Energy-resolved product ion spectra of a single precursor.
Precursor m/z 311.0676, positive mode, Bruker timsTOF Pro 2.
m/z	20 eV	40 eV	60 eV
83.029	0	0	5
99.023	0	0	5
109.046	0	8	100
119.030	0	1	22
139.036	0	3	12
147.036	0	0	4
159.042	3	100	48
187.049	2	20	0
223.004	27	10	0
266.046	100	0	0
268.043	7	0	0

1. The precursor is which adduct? [M+H]+
2. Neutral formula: C11H13F3N2O3S
3. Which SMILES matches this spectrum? Cc1ccc(S(=O)(=O)N(C)CC(N)=O)cc1C(F)(F)F
